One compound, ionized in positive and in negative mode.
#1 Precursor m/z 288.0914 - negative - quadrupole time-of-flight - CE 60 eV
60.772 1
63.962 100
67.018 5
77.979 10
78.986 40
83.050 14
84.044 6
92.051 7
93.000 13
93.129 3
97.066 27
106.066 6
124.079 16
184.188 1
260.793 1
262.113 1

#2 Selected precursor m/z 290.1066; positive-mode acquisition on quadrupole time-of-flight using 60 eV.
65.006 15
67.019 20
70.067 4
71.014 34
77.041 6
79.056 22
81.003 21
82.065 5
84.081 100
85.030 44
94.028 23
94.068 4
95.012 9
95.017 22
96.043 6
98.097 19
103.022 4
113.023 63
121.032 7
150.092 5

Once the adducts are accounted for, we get 289.0987 from 288.0914 as [M-H]-, 289.0993 from 290.1066 as [M+H]+.
Formula:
C12H19NO5S
Formula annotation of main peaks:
from the [M+H]+ precursor, 113.023 C5H5O3+, 94.028 C5H4NO+, 85.030 C4H5O2+, 84.081 C5H10N+, 71.014 C3H3O2+
Identify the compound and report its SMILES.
CC(CS(C)(=O)=O)N(C(=O)C1CC1C(=O)O)C1CC1
